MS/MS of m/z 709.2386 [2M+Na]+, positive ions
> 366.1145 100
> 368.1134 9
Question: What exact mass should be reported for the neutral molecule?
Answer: 343.1242
Question: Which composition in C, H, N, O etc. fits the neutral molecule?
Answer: C19H21NO3S
Question: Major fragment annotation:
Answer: 366.1145 C19H21NNaO3S+
Question: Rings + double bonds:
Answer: 10
Question: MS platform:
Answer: Bruker timsTOF Pro 2
Question: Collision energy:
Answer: 40 eV
Question: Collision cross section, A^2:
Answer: 272.4
